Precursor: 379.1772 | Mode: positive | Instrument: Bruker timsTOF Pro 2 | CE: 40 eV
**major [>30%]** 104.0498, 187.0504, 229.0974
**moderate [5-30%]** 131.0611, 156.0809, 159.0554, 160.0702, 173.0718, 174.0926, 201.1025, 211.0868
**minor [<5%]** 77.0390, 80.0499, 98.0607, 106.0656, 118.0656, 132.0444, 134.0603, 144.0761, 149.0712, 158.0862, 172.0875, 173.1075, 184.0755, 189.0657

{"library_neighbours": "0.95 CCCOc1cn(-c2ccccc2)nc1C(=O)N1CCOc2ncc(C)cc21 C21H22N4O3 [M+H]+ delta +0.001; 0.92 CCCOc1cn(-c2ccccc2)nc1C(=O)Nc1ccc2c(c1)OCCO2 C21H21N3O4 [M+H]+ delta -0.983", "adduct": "[M+H]+", "formula": "C21H22N4O3", "precursor_ion": "C21H23N4O3+", "groups": "amide; benzene ring; pyridine; pyrazole", "smiles": "CCCOc1cn(-c2ccccc2)nc1C(=O)N1CC(C)Oc2ncccc21"}
